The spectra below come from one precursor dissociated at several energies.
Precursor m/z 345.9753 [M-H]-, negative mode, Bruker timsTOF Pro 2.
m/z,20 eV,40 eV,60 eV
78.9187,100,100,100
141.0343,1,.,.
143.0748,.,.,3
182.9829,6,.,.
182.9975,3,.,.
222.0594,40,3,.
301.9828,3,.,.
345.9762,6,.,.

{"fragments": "222.0594 C11H12NO2S-, 78.9187 Br-", "formula": "C12H14BrNO4S", "smiles": "Cc1ccc(S(=O)(=O)NC2(CC(=O)O)CC2)c(Br)c1"}
